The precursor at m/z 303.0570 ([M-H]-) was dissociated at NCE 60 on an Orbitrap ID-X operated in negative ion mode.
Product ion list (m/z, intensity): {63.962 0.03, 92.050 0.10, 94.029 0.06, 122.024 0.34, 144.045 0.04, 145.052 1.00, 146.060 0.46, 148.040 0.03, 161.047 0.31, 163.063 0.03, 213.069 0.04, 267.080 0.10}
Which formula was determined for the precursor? C12H16ClN2O3S-
For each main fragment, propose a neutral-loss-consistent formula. 267.080 C12H15N2O3S-, 92.050 C6H6N-
What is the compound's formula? C12H17ClN2O3S
Q: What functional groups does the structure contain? amide, sulfonamide, benzene ring
Resolved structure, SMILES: CC(C)NS(=O)(=O)c1ccc(NC(=O)C(C)Cl)cc1
